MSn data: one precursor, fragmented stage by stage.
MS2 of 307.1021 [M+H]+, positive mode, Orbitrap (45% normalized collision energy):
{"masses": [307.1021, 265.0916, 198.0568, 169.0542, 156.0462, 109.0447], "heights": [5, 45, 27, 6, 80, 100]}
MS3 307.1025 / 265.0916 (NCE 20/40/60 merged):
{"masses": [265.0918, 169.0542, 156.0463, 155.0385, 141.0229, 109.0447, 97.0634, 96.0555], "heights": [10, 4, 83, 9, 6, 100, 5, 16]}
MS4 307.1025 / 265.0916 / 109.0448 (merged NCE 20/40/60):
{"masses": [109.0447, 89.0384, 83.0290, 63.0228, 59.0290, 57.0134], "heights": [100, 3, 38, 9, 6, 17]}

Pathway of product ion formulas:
C14H16FN4OS+, minus C2H2O gives C12H14FN4S+, minus C5H8N4S gives C7H6F+
Deduce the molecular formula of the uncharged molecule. C14H15FN4OS. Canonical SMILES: C1CCn2c(SCc3ccc(F)cc3)nnc2N1C(C)=O. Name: 8-acetyl-5,6,7,8-tetrahydro[1,2,4]triazolo[4,3-a]pyrimidin-3-yl 4-fluorobenzyl sulfide.
